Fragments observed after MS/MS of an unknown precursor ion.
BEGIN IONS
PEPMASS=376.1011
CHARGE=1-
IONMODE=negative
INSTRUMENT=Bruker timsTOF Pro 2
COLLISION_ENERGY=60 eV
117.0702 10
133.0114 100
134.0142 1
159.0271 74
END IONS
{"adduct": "[M-H]-", "neutral_mass": "377.1086", "precursor_ion": "C22H18NO3S-", "fragments": "159.0271 C10H7S-; 117.0702 C9H9-", "formula": "C22H19NO3S", "rdbe": "14", "groups": "carboxylic acid, amide, benzene ring, pyrrolidine, thiophene", "smiles": "O=C(O)C1CN(C(=O)c2sccc2-c2ccccc2)CC1c1ccccc1"}
